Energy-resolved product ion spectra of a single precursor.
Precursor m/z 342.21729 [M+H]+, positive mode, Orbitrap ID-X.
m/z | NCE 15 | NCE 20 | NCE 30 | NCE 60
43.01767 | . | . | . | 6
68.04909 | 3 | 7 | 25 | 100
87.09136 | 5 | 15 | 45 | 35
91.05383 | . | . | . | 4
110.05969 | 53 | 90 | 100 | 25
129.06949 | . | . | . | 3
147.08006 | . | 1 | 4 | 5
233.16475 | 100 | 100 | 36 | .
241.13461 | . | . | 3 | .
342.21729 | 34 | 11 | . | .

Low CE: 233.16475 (C14H21N2O+) most intense. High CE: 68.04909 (C4H6N+) most intense.
FRAGMENTS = 233.16475 C14H21N2O+; 110.05969 C6H8NO+; 87.09136 C4H11N2+; 68.04909 C4H6N+
FORMULA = C20H27N3O2
SMILES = c1cccc(CCCC(=O)N2CCN(Cc3c(C)noc3C)CC2)c1
